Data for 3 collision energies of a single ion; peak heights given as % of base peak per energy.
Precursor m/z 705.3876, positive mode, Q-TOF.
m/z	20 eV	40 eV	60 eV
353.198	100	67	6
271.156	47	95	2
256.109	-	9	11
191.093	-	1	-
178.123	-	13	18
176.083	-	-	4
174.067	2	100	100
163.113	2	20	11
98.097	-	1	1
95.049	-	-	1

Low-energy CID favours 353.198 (C20H25N4O2+), whereas high-energy CID favours 174.067 (C9H8N3O+).
1. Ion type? [2M+H]+
2. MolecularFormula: C20H24N4O2
3. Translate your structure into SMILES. Cc1ccc(C2CC(C)CCN2C(=O)c2cnc3c(c2)c(C)nn3C)o1
